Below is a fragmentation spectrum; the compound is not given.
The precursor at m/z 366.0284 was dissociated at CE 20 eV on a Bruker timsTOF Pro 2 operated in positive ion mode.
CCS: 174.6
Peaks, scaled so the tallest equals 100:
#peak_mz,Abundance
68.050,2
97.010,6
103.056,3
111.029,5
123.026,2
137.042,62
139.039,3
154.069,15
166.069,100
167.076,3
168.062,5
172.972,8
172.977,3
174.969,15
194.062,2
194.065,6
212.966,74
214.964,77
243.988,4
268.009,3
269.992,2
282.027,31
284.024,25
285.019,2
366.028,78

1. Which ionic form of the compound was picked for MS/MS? [M+H]+
2. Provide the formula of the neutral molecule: C15H16BrN3OS
3. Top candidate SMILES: O=C(CN1CCCC1c1cccs1)Nc1ccc(Br)cn1
